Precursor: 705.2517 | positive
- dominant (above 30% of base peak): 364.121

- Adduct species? [2M+Na]+
- Candidate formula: C17H19N5OS
- Which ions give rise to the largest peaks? 364.121 C17H19N5NaOS+
- Instrument: Bruker timsTOF Pro 2
- Collision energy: 20/40/60 eV combined
- Collision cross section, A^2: 256.7
